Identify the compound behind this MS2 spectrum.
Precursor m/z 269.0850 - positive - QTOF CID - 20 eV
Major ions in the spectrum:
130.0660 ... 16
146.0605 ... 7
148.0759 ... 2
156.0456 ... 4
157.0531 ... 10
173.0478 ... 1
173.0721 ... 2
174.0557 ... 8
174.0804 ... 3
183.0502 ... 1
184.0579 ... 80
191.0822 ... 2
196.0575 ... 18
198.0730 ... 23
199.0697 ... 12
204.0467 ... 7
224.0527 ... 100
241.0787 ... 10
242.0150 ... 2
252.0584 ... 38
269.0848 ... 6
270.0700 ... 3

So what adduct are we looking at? [M+H]+. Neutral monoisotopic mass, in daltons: 268.0772. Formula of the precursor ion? C11H11F2N4O2+. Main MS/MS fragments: 252.0584 C11H8F2N3O2+. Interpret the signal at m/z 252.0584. C11H8F2N3O2+. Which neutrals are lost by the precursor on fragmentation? H3N (ammonia) to 252.0584. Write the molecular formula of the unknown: C11H10F2N4O2. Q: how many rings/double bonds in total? 8. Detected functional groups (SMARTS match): amide, benzene ring. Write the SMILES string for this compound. Cc1c(C(N)=O)nnn1-c1ccc(OC(F)F)cc1.
